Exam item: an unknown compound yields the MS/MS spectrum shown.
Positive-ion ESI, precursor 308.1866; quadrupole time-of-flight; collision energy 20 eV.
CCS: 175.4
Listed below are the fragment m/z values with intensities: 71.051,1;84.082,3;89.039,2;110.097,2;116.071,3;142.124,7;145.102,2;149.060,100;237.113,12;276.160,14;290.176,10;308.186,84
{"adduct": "[M+H]+", "formula": "C17H25NO4", "smiles": "COCc1ccc(C(=O)N2CC(COC)OC(C)(C)C2)cc1", "name": "6-(methoxymethyl)-4-[4-(methoxymethyl)benzoyl]-2,2-dimethylmorpholine"}
